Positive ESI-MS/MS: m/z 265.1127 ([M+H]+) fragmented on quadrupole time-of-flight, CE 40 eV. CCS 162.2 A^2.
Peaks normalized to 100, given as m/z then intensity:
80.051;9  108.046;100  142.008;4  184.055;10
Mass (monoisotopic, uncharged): 264.1045
State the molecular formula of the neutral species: C12H16N4OS
Identify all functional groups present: amide
Best-matching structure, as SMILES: n1nc(NC(=O)c2cccn2C)sc1CC(C)C
Known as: 1-methyl-N-[5-(2-methylpropyl)-1,3,4-thiadiazol-2-yl]-1H-pyrrole-2-carboxamide
